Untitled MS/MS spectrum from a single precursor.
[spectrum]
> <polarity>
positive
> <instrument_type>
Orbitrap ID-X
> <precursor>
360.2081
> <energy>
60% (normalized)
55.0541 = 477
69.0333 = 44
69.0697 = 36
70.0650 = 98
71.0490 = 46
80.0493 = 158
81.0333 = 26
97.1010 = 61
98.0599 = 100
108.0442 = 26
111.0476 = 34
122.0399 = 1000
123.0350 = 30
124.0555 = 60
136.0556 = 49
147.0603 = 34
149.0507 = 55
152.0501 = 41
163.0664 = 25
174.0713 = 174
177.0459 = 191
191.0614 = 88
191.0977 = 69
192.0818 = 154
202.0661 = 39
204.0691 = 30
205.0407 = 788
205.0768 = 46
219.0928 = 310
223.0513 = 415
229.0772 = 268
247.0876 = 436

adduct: [M+H]+
formula: C20H26FN3O2
smiles: CCCOc1cn(-c2ccc(F)cc2)nc1C(=O)NC1CCCCC1C
